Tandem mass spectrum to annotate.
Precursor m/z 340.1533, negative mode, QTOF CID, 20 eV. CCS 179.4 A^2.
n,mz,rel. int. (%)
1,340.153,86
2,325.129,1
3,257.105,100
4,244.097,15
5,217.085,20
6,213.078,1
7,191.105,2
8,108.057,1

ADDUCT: [M-H]-
NEUTRAL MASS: 341.1600
PRECURSOR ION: C16H18N7O2-
FRAGMENTS: 257.105 C13H13N4O2-; 217.085 C9H9N6O-
FORMULA: C16H19N7O2
RDBE: 11
GROUPS: amide; methoxy; benzene ring; pyrazole
SMILES: C(Nc1[nH]nc(C)c1C(=O)Nc1ccccc1OC)c1cnnn1C
